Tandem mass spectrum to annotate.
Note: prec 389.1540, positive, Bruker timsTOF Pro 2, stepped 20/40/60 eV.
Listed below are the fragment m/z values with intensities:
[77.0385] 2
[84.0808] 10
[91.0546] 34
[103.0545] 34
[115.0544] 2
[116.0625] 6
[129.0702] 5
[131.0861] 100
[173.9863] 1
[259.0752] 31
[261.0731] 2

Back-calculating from [M+H]+, 389.1540 - 1.0073 yields a neutral mass of 388.1467 Da.
Formula: C20H24N2O4S, +2.7 ppm, RDBE 10 (one of 121 candidates at 10 ppm).
With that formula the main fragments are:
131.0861 C10H11+, loss of C10H14N2O4S
129.0702 C10H9+, loss of C10H16N2O4S
116.0625 C9H8+, loss of C11H17N2O4S
103.0545 C8H7+, loss of C12H18N2O4S
91.0546 C7H7+, loss of C13H18N2O4S
84.0808 C5H10N+, loss of C15H15NO4S; tetrahydropyridinium (piperidine type)
Portions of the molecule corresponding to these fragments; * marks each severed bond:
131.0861 *C1(c2ccccc2)CCC1
129.0702 *C1(c2ccccc2)CCC1
84.0808 *N1CCCCC1
Conclusion: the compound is O=C(NC1(c2ccccc2)CCC1)c1ccc(S(=O)(=O)N2CCCCC2)o1, formula C20H24N2O4S.
